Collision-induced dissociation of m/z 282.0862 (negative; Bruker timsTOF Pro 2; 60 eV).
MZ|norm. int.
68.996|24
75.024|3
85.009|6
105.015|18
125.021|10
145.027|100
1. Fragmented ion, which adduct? [M-H]-
2. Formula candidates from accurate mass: C9H18ClN3O5 (-0.1 ppm), C13H12F3N3O (+0.8 ppm), C7H15ClFN7O2 (-8.8 ppm); 27 CHNOPSFCl formulas within 10 ppm
3. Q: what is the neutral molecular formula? C13H12F3N3O
4. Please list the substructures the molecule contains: amide, benzene ring, pyrazole, trifluoromethyl
5. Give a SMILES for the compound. Cc1cc(NC(=O)c2ccccc2C(F)(F)F)n(C)n1
6. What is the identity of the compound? N-(1,3-dimethyl-1H-pyrazol-5-yl)-2-(trifluoromethyl)benzamide
